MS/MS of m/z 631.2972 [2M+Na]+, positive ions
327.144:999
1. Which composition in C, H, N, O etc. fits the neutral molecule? C15H20N4O3
2. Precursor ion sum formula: C30H40N8NaO6+
3. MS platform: Bruker timsTOF Pro 2
4. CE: stepped 20/40/60 eV
5. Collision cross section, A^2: 243.5
